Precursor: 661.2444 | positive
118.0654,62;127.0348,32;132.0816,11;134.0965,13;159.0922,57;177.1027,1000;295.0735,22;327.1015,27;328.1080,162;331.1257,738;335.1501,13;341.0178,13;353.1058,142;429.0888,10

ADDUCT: [2M+H]+
NEUTRAL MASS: 330.1180
FORMULA: C18H16F2N2O2
PRECURSOR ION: C36H33F4N4O4+
FRAGMENTS: 331.1257 C18H17F2N2O2+, 177.1027 C10H13N2O+, 159.0922 C10H11N2+, 127.0348 C7H5F2+, 118.0654 C8H8N+
GROUPS: amide; lactam; benzene ring; aryl fluoride
NAME: 1-[2-(2,6-difluorophenyl)acetyl]-3-methyl-2,3,4,5-tetrahydro-1H-1,4-benzodiazepin-5-one
SMILES: CC1CN(C(=O)Cc2c(F)cccc2F)c2ccccc2C(=O)N1
INSTRUMENT: Bruker timsTOF Pro 2
COLLISION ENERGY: 20/40/60 eV combined
CCS: 236.4
